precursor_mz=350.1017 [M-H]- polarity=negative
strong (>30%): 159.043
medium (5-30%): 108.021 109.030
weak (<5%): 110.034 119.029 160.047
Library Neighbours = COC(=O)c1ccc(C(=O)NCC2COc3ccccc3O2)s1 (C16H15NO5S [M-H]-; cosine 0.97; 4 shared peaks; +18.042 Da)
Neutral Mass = 351.1082
Formula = C18H16F3NO3
Smiles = O=C(Cc1cccc(C(F)(F)F)c1)NCC1COc2ccccc2O1
Name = N-[(2,3-dihydro-1,4-benzodioxin-2-yl)methyl]-2-[3-(trifluoromethyl)phenyl]acetamide
Instrument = Bruker timsTOF Pro 2
Collision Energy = 60 eV
Ccs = 183.2
